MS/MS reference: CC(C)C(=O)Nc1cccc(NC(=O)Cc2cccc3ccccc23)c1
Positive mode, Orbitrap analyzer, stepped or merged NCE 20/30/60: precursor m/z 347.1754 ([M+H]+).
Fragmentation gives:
"MZ","int","label"
"92.049","66","C6H6N+"
"109.076","930","C6H9N2+"
"110.060","84",""
"128.062","27","C10H8+"
"141.070","770","C11H9+"
"143.085","29","C11H11+"
"179.118","806","C10H15N2O+"
"277.134","176","C18H17N2O+"
"329.165","97","C22H21N2O+"
"347.175","999","C22H23N2O2+"
